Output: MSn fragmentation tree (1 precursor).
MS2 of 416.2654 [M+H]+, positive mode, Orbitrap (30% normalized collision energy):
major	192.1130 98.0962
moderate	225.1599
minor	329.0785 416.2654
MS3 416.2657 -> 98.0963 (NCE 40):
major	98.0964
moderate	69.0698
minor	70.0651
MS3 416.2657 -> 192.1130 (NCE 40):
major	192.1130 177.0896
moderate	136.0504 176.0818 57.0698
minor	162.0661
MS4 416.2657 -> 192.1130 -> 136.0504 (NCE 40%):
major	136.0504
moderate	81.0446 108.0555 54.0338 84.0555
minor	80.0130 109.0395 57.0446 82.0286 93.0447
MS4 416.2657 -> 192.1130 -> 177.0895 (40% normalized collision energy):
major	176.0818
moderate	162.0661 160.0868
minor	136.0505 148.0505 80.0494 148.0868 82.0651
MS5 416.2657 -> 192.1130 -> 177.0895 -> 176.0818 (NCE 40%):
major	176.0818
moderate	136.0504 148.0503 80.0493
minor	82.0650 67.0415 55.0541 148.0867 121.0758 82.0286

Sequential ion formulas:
C22H34N5O3+ -(C16H22N4O3)-> C6H12N+
C22H34N5O3+ -(C12H20N2O2)-> C10H14N3O+ -(C4H8)-> C6H6N3O+
C22H34N5O3+ -(C12H20N2O2)-> C10H14N3O+ -(CH3)-> C9H11N3O+ -(H)-> C9H10N3O+
Formula: C22H33N5O3
Smiles: CC(C)(C)c1cn2nc(OCC3CCN(C(=O)NC4CCOCC4)CC3)ccc2n1
